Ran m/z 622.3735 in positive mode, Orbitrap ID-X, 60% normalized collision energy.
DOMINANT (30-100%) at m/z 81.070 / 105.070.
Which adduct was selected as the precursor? [M+H-H2O]+
Calculate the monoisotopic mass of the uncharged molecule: 639.3771
Empirical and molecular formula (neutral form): C37H53NO8
Elucidated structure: CON=C1CC2(CC3CC(CC=C(C)CC(C)C=CC=C4COC5C(O)C(C)=CC(C(=O)O3)C45O)O2)OC(C(C)=CC(C)C)C1C
Common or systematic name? Moxidectin
